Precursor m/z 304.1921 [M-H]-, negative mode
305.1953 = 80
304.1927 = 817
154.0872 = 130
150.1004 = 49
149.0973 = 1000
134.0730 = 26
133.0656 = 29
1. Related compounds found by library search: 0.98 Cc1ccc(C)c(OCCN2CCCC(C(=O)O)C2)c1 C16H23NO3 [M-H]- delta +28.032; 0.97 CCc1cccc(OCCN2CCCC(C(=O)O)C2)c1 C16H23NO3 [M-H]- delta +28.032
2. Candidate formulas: C18H27NO3 (+0.9 ppm), C11H27N7OS (-1.3 ppm), C15H28FNO4 (-2.8 ppm), C12H28N5O2P (+4.3 ppm), C11H24FN7O2 (+6.0 ppm); 10 CHNOPSFCl formulas within 10 ppm
3. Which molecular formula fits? C18H27NO3
4. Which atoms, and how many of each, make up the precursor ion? C18H26NO3-
5. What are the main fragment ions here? 154.0872 C8H12NO2-, 149.0973 C10H13O-
6. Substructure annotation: carboxylic acid; tertiary amine; benzene ring; piperidine
7. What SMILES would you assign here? Cc1cc(OCCN2CCCC(C(=O)O)C2)ccc1C(C)C
8. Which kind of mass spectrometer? Bruker timsTOF Pro 2
9. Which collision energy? stepped 20/40/60 eV
10. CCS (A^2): 180.0
